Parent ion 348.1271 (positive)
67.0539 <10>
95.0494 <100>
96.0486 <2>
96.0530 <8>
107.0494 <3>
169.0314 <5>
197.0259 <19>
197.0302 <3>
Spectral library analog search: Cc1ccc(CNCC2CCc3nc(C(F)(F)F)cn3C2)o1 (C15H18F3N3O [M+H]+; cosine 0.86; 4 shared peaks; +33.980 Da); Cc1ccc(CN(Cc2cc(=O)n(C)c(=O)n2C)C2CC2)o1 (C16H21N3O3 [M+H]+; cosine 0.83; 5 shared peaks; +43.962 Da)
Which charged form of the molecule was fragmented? [M+H]+
Candidate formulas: C18H19ClFN3O (-0.7 ppm), C18H21NO4S (+2.0 ppm), C21H18ClN3 (+2.6 ppm), C11H16ClF2N9 (+3.7 ppm); 72 CHNOPSFCl formulas within 10 ppm
What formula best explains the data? C18H21NO4S
Annotated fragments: 197.0259 C9H9O3S+; 169.0314 C8H9O2S+; 107.0494 C7H7O+; 95.0494 C6H7O+; 67.0539 C5H7+
SMILES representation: Cc1ccc(S(C)(=O)=O)cc1C(=O)N(C1CC1)C(C)c1ccco1
Which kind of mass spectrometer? Bruker timsTOF Pro 2
CE: 40 eV
Collision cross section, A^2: 191.9
